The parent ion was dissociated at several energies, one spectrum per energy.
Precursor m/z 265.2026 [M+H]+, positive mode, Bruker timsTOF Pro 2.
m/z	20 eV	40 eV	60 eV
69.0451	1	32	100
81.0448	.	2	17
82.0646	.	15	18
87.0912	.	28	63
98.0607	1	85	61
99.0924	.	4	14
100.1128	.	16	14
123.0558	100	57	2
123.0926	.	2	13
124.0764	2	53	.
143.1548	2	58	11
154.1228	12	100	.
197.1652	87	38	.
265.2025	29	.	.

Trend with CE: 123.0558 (C6H7N2O+) dominant early, 69.0451 (C3H5N2+) dominant late.
Q: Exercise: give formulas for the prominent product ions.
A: 197.1652 C11H21N2O+, 154.1228 C9H16NO+, 143.1548 C8H19N2+, 124.0764 C7H10NO+, 123.0926 C7H11N2+, 123.0558 C6H7N2O+, 100.1128 C6H14N+, 99.0924 C5H11N2+
Q: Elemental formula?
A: C14H24N4O
Q: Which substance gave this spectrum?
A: 1-[4-(2-methylpropyl)piperazin-1-yl]-3-(1H-pyrazol-1-yl)propan-1-one
Q: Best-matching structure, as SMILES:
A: CC(C)CN1CCN(C(=O)CCn2cccn2)CC1
